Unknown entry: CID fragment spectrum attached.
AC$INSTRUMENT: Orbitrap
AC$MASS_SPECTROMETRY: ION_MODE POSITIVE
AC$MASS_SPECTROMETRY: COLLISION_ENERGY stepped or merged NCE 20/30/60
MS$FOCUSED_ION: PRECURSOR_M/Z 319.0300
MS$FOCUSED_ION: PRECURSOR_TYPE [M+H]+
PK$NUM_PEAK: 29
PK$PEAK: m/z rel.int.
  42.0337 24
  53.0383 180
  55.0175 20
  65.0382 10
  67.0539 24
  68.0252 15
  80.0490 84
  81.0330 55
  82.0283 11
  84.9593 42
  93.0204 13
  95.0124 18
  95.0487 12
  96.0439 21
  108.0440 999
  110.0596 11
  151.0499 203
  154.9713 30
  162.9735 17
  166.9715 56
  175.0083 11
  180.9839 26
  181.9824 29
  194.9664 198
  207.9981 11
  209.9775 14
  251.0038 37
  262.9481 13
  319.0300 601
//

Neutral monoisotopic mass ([M+H]+): 319.0300 - 1.0073 = 318.0227 Da
Got 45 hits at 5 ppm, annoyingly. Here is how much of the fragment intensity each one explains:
C14H11N2O3PS -0.2 ppm, 97%
C8H10F3N2O6P -0.4 ppm, 95%
C15H11ClN2O2S -0.8 ppm, 97%
C10H8F2N4O4S -2.2 ppm, 92%
C11H12FN2O4PS -3.8 ppm, 97%
Fragment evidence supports C15H11ClN2O2S and C14H11N2O3PS equally; accepted formula C15H11ClN2O2S at -0.8 ppm with RDBE 11.
My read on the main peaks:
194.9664 C9H4ClOS+, loss of C6H8N2O
166.9715 C8H4ClS+, loss of C7H8N2O2
151.0499 C7H7N2O2+, loss of C8H5ClS
108.0440 C6H6NO+, loss of C9H6ClNOS
80.0490 C5H6N+, loss of C10H6ClNO2S
Which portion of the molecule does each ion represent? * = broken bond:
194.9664 *C(=O)c1sc2ccccc2c1Cl
166.9715 *c1sc2ccccc2c1Cl
151.0499 *C(=O)NN=C(C)c1ccco1
108.0440 *N=C(C)c1ccco1
Which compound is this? 3-chloro-N'-[1-(2-furyl)ethylidene]-1-benzothiophene-2-carbohydrazide, C15H11ClN2O2S, SMILES CC(=NNC(=O)c1sc2ccccc2c1Cl)c1ccco1.
